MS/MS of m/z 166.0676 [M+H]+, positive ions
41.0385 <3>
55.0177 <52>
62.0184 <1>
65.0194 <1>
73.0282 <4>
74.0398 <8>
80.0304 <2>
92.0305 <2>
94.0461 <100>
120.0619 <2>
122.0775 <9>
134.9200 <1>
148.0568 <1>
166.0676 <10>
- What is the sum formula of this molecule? C6H9F2NO2
- Count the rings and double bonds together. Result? 2
- Please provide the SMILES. O=C(O)C1CN(CC(F)F)C1
- Which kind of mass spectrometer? Orbitrap ID-X
- Which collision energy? NCE 30%
